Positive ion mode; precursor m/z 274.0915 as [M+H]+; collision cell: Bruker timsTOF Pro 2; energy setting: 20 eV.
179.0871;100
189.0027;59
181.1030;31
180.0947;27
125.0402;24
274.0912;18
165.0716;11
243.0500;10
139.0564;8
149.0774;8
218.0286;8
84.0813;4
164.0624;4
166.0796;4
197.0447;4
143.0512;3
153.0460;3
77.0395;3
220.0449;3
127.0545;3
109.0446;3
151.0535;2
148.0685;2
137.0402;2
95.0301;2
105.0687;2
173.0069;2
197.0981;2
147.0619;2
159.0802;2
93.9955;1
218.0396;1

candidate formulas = C9H17F2NO4S (-1.5 ppm), C12H16FNO3S (+2.7 ppm), C7H12ClN9O (-4.1 ppm), C6H17FN5O2PS (+6.5 ppm), C7H19N3O4S2 (+9.2 ppm); 26 CHNOPSFCl formulas within 10 ppm
formula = C12H16FNO3S
neutral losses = CH5N (methylamine) to 243.0500
diagnostic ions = 109.0446 = fluorobenzyl
smiles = C=C(C)CN(C)S(=O)(=O)c1ccc(F)c(OC)c1
